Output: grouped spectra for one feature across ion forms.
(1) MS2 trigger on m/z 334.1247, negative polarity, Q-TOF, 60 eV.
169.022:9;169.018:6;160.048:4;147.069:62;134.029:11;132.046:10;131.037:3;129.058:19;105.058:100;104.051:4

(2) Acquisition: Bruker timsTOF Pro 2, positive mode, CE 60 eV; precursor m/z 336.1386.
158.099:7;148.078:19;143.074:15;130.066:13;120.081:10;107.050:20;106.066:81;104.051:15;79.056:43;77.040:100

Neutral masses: 335.1320 from 334.1247 as [M-H]-; 335.1313 from 336.1386 as [M+H]+.
Q: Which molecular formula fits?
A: C16H21N3O3S
Q: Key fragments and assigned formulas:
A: from the [M+H]+ precursor, 130.066 C9H8N+, 106.066 C7H8N+, 104.051 C7H6N+, 79.056 C6H7+, 77.040 C6H5+
Q: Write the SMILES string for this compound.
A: CC(=O)Nc1cc(S(=O)(=O)N(CCC#N)CC2CC2)ccc1C
Q: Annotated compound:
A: N-{5-[(2-cyanoethyl)(cyclopropylmethyl)sulfamoyl]-2-methylphenyl}acetamide
